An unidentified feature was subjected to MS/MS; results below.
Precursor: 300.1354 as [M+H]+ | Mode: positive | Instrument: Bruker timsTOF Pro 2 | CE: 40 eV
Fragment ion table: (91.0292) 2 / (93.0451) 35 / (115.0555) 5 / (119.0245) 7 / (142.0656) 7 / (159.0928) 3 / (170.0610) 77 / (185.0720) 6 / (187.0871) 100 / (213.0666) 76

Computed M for [M+H]+: 300.1354 - 1.0073 = 299.1281
31 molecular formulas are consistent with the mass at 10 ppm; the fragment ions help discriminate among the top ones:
C16H17N3O3 +3.8 ppm, 100%
C10H18N7O2P +7.2 ppm, 100%
C9H14FN9O2 +8.9 ppm, 100%
Coverage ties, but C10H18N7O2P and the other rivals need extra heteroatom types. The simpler C16H17N3O3 is right (+3.8 ppm; RDBE 10).
Interpretation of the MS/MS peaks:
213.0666 C12H9N2O2+, loss of C4H9NO
187.0871 C11H11N2O+, loss of C5H7NO2
185.0720 C11H9N2O+, loss of C5H9NO2
170.0610 C11H8NO+, loss of C5H10N2O2
142.0656 C10H8N+, loss of C6H10N2O3
119.0245 C6H3N2O+, loss of C10H15NO2
93.0451 C5H5N2+, loss of C11H13NO3
Formula C16H17N3O3 - structure O=C(Nc1cccc(Oc2ccccc2)n1)NC1CC(O)C1.
